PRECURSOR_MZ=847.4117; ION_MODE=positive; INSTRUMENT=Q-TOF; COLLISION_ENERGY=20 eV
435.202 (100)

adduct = [2M+Na]+
formula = C22H28N4O4
